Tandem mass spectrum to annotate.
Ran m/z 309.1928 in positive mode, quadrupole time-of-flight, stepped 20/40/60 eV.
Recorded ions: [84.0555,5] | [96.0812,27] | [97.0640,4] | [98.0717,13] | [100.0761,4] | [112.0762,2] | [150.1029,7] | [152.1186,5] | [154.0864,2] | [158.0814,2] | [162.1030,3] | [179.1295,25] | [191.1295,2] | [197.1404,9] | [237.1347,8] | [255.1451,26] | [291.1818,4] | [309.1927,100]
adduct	[M+H]+
formula	C15H24N4O3
smiles	Cn1cnnc1CC1(O)CCCN(C(=O)COCC2CC2)C1
